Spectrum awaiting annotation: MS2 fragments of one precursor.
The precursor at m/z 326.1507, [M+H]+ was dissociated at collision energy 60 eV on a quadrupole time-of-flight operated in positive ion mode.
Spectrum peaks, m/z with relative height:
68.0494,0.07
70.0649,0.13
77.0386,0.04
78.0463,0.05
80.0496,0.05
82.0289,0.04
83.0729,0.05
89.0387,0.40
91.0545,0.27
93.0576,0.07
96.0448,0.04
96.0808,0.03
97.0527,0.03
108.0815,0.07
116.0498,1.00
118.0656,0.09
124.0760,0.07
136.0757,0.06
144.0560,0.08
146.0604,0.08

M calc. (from [M+H]+): 326.1507 - 1.0073 = 325.1434 Da
Considering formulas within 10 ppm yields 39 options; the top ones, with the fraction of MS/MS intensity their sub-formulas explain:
C11H19N9OS +0.3 ppm, 100%
C15H20FN3O4 -1.1 ppm, 100%
C18H19N3O3 +2.4 ppm, 100%
While C18H19N3O3 and C11H19N9OS explain an equal share of the peaks, the assignment goes to C18H19N3O3 (+2.4 ppm, RDBE 11).
Explaining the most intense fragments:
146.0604 C9H8NO+, loss of C9H12N2O2
118.0656 C8H8N+, loss of C10H12N2O3
116.0498 C8H6N+, loss of C10H14N2O3
93.0576 C6H7N+, loss of C12H13N2O3
91.0545 C7H7+, loss of C11H13N3O3; benzyl/tropylium
89.0387 C7H5+, loss of C11H15N3O3
70.0649 C4H8N+, loss of C14H12N2O3; pyrrolinium (proline/pyrrolidine immonium)
Portions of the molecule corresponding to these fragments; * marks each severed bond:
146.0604 *COc1ccc(CC#N)cc1
118.0656 *c1ccc(CC#N)cc1
116.0498 *c1ccc(CC#N)cc1
91.0545 *Cc1ccc(*)cc1
Candidate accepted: Cc1cc(C2CCCN2C(=O)COc2ccc(CC#N)cc2)on1, C18H19N3O3.
